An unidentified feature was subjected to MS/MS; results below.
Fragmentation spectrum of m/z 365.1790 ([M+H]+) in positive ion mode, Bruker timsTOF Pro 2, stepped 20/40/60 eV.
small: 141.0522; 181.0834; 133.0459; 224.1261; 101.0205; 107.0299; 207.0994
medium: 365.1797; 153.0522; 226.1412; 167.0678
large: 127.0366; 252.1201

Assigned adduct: [M+H]+. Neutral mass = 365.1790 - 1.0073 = 364.1717 Da.
formula_candidates=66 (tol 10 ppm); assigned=C18H22F2N4O2; error=+1.8 ppm; rdbe=9
Formulas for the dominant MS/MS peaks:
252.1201 C14H16F2NO+, loss of C4H7N3O
226.1412 C13H18F2N+, loss of C5H5N3O2
167.0678 C10H9F2+, loss of C8H14N4O2
153.0522 C9H7F2+, loss of C9H16N4O2
141.0522 C8H7F2+, loss of C10H16N4O2
127.0366 C7H5F2+, loss of C11H18N4O2
Here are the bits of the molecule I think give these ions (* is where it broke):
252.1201 *C(=O)N1CCC(CCc2ccc(F)cc2F)CC1
226.1412 *N1CCC(CCc2ccc(F)cc2F)CC1
153.0522 *C(*)CCc1ccc(F)cc1F
141.0522 *CCc1ccc(F)cc1F
These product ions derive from Cc1nc(CNC(=O)N2CCC(CCc3ccc(F)cc3F)CC2)no1, molecular formula C18H22F2N4O2.
